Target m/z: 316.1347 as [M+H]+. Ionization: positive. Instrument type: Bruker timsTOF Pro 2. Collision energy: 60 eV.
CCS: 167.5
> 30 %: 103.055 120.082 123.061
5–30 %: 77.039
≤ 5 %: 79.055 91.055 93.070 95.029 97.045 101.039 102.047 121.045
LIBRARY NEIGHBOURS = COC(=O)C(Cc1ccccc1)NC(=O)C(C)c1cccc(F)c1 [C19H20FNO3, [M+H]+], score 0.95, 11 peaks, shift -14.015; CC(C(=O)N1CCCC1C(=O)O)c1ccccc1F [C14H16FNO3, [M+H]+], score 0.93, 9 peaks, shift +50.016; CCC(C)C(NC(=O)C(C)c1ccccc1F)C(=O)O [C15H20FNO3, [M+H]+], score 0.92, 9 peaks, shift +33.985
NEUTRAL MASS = 315.1271
FORMULA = C18H18FNO3
FRAGMENTS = 123.061 C8H8F+; 103.055 C8H7+; 102.047 C8H6+; 77.039 C6H5+
GROUPS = carboxylic acid, amide, benzene ring, aryl fluoride
SMILES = CC(C(=O)NC(Cc1ccccc1)C(=O)O)c1ccccc1F
